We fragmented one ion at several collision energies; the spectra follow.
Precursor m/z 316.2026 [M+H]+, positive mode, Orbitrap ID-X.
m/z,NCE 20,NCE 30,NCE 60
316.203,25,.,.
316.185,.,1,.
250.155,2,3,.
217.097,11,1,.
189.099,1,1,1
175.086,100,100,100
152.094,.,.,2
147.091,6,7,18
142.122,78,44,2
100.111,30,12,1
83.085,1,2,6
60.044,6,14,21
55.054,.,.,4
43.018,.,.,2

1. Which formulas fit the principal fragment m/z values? 217.097 C12H13N2O2+, 175.086 C10H11N2O+, 147.091 C9H11N2+, 142.122 C8H16NO+, 100.111 C6H14N+, 60.044 C2H6NO+
2. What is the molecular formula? C18H25N3O2
3. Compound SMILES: Cc1cc2c(cc1C)NC(CC(=O)NC1CCCCC1)C(=O)N2
